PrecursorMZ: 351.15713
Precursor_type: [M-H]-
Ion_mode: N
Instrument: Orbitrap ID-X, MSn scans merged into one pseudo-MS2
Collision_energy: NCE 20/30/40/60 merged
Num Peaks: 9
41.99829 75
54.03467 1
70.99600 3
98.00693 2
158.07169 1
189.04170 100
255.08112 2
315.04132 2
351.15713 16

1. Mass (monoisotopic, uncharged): 352.1648
2. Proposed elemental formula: C18H20N6O2
3. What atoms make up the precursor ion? C18H19N6O2-
4. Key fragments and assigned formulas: 189.04170 C8H5N4O2-, 41.99829 CNO-
5. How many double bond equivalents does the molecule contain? 12
6. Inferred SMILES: O=C(NCc1nc(-c2ccco2)n[nH]1)N1CCC(c2ccccn2)CC1
